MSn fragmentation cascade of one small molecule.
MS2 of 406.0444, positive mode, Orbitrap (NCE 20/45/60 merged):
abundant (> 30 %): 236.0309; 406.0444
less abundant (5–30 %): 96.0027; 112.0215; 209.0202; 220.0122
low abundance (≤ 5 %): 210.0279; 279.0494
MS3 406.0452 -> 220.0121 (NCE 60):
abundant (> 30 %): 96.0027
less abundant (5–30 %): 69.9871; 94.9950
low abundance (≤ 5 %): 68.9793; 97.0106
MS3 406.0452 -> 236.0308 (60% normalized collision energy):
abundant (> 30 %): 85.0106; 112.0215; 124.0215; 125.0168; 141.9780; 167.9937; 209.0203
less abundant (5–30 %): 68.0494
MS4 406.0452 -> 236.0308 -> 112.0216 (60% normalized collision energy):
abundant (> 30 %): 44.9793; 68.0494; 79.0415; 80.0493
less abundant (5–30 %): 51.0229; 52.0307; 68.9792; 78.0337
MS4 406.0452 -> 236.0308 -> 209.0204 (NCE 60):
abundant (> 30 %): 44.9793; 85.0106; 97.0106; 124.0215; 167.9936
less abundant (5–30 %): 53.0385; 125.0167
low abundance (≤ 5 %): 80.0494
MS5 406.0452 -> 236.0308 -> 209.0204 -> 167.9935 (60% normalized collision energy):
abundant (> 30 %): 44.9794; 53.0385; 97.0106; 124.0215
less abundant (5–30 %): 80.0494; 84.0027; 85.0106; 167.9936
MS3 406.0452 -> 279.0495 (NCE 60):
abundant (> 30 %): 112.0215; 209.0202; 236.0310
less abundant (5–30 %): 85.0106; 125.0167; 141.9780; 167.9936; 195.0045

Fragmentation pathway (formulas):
C18H17ClN3O2S2+ -(C8H9ClNO2)-> C10H8N2S2+
C18H17ClN3O2S2+ -(C8H7ClO2)-> C10H10N3S2+ -(C5H4N2S)-> C5H6NS+
C18H17ClN3O2S2+ -(C8H7ClO2)-> C10H10N3S2+ -(CHN)-> C9H9N2S2+ -(C2H3N)-> C7H6NS2+
adduct	[M+H]+
formula	C18H16ClN3O2S2
name	GNF-Pf-2618
smiles	c12sc(-c3csc(C)n3)nc1CCN(C(=O)COc1ccc(Cl)cc1)C2
